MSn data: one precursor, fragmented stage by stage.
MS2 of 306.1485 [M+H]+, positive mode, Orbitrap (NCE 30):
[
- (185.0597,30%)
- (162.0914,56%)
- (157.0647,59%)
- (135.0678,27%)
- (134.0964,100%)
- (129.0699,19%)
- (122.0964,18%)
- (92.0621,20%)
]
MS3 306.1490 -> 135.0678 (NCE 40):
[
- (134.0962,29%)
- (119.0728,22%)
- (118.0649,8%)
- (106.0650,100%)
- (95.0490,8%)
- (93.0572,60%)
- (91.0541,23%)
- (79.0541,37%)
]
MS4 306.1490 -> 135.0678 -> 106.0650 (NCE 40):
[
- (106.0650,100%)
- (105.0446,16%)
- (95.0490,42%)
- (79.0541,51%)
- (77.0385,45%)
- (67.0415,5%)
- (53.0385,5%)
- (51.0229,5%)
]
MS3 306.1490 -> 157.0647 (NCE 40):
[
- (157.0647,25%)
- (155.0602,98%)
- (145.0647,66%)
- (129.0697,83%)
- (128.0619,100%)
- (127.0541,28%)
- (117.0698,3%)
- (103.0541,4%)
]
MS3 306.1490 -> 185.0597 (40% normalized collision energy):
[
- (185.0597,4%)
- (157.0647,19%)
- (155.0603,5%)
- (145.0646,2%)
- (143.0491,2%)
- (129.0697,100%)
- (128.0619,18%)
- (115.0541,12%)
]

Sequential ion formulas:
C20H20NO2+ -(C12H11O)-> C8H9NO+ -(CHO)-> C7H8N+
C20H20NO2+ -(C9H11NO)-> C11H9O+
C20H20NO2+ -(C8H11N)-> C12H9O2+
Give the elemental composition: C20H19NO2. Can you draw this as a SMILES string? CCN(C(=O)COc1ccc2ccccc2c1)c1ccccc1.
